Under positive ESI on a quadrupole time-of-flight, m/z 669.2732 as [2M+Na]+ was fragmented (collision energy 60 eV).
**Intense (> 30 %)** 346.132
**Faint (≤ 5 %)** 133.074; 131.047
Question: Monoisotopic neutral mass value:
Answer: 323.1416
Question: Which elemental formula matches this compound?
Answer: C14H21N5O2S
Question: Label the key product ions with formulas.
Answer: 133.074 C6H10N2Na+
Question: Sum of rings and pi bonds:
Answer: 7
Question: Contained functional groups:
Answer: sulfonamide, imidazole, pyrimidine
Question: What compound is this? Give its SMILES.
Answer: CCCCc1ccnc(NS(=O)(=O)c2cn(C(C)C)cn2)n1
